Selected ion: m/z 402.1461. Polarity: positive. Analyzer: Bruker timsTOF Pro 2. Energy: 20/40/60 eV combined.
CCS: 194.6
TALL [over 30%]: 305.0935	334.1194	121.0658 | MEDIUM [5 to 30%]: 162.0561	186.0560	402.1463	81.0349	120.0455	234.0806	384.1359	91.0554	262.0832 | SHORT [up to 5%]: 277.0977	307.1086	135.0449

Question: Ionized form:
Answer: [M+H]+
Question: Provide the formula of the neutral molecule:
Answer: C23H19N3O4
Question: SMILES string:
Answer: COc1cccc(C2c3c(-c4ccccc4O)n[nH]c3C(=O)N2Cc2ccco2)c1
